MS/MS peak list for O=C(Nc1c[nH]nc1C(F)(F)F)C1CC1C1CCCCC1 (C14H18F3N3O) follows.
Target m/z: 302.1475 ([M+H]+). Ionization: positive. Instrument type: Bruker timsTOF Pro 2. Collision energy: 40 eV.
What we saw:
186.048 ... 100
132.037 ... 32
138.047 ... 24
166.041 ... 19
122.035 ... 12
146.035 ... 7
91.055 ... 6
139.031 ... 5
105.070 ... 4
81.071 ... 4
158.053 ... 4
118.041 ... 3
111.035 ... 3
158.016 ... 2
79.055 ... 2
67.055 ... 2
CCS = 172.7
